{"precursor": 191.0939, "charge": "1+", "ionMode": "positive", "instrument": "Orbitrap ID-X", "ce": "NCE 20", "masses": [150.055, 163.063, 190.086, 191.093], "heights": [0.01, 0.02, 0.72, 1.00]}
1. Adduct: [M]+
2. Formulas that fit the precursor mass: C11H13NO2 (-0.9 ppm), C6H14ClN5 (+3.5 ppm)
3. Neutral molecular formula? C11H13NO2
4. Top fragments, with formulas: 190.086 C11H12NO2+
5. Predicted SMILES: N1(c2cccc(C(=O)O)c2)CCCC1
